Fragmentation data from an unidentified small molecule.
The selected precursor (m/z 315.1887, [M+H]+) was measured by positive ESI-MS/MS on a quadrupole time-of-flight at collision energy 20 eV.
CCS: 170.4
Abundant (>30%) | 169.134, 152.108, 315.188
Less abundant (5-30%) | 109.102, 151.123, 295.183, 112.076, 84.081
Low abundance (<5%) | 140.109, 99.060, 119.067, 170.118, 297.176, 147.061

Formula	C16H24F2N2O2
Smiles	CC(C)(C)C1OCCC1c1noc(C2CCCC(F)(F)C2)n1
